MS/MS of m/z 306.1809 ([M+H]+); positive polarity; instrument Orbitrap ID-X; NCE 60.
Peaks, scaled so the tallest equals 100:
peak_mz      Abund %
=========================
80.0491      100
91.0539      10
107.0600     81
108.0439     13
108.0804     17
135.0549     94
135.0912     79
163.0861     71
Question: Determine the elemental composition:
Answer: C16H23N3O3
Question: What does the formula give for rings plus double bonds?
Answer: 7
Question: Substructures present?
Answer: carboxylic acid, amide, piperidine, pyrazole
Question: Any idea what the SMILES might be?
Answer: CCn1cc(C(=O)N2CCCCC2CC(=O)O)c(C2CC2)n1
